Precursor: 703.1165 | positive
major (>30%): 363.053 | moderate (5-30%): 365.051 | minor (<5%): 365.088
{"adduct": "[2M+Na]+", "neutral_mass": "340.0630", "formula": "C16H12N4O3S", "instrument": "Bruker timsTOF Pro 2", "collision_energy": "20/40/60 eV combined", "ccs": "264.9"}
